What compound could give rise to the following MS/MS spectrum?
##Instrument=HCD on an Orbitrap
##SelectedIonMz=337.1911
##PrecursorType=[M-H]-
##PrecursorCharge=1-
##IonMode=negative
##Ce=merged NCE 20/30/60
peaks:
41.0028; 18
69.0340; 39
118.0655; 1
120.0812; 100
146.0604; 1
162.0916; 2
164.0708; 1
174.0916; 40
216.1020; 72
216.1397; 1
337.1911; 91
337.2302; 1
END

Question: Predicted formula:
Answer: C21H26N2O2
Question: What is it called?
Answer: N,N'-bis(3,4-dimethylphenyl)pentanediamide
Question: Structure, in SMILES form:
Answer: Cc1ccc(NC(=O)CCCC(=O)Nc2ccc(C)c(C)c2)cc1C
